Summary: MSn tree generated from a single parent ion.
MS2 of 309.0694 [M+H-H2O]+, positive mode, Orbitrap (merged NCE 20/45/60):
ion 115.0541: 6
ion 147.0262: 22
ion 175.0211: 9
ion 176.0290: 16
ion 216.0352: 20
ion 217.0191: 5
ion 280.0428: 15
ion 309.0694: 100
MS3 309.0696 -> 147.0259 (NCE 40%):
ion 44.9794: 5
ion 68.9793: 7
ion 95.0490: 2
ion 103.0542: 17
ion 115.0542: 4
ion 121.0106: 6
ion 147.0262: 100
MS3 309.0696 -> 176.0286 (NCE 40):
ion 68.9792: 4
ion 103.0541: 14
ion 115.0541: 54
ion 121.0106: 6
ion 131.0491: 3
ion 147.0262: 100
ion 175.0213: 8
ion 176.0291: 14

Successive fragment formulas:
C17H13N2O2S+ -(C8H6N2O2)-> C9H7S+
C17H13N2O2S+ -(C7H5N2O)-> C10H8OS+
Q: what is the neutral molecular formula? C17H14N2O3S. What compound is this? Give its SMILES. c12ccccc1oc(NCC(O)c1ccc(-c3ccco3)s1)n2.
